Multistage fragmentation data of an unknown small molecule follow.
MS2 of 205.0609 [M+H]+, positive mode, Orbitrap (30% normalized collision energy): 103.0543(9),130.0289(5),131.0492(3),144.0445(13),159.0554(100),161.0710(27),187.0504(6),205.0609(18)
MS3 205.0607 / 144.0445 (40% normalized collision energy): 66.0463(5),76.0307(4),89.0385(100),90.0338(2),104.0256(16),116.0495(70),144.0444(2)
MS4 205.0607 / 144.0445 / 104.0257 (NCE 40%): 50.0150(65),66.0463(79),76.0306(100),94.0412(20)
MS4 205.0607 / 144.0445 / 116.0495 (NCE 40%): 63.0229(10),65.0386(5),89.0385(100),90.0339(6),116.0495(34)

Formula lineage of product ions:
C10H9N2O3+, minus CH3NO2 gives C9H6NO+, minus C2H2N gives C7H4O+
C10H9N2O3+, minus CH3NO2 gives C9H6NO+, minus CO gives C8H6N+
What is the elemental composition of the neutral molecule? C10H8N2O3. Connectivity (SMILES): O=C(O)Cc1n[nH]c(=O)c2ccccc12.
